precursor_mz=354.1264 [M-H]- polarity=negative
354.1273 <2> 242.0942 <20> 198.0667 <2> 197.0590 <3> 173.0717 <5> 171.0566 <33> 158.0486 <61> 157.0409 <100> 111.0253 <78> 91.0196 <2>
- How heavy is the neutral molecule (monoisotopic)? 355.1332
- What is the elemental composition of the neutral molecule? C19H18FN3O3
- Functional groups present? amide, nitrile, benzene ring, pyridine, aryl fluoride
- Elucidated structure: N#Cc1c2c(cn(CC(=O)NCCOc3ccc(F)cc3)c1=O)CCC2
- Instrument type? Bruker timsTOF Pro 2
- Energy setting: 40 eV
- Collision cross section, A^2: 181.2
